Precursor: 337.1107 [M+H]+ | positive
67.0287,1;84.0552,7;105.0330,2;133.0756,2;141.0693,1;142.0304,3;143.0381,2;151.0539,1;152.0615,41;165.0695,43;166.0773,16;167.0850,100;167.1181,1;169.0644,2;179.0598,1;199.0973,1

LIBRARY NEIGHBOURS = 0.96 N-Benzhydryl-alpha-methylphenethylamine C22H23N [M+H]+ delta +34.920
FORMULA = C18H16N4OS
PRECURSOR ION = C18H17N4OS+
GROUPS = ketone, thioether, benzene ring, pyrimidine
SMILES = Nc1cc(N)nc(SC(C(=O)c2ccccc2)c2ccccc2)n1
INSTRUMENT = Orbitrap ID-X
COLLISION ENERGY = NCE 60
